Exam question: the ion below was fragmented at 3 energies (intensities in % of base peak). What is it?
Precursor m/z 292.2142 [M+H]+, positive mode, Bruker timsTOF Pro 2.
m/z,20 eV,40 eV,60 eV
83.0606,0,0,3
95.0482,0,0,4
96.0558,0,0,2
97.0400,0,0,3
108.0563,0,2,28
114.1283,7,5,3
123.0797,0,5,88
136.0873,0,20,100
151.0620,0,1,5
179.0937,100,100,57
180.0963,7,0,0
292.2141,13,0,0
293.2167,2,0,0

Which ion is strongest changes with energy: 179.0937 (C8H11N4O+) at the low end, 136.0873 (C7H10N3+) at the high end.
What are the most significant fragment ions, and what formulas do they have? 179.0937 C8H11N4O+; 136.0873 C7H10N3+; 123.0797 C8H11O+; 108.0563 C5H6N3+
Which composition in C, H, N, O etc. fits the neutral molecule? C15H25N5O
Compound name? N-(2-{5H,6H,7H-pyrrolo[2,1-c][1,2,4]triazol-3-yl}ethyl)azocane-1-carboxamide
Proposed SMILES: O=C(NCCc1nnc2n1CCC2)N1CCCCCCC1
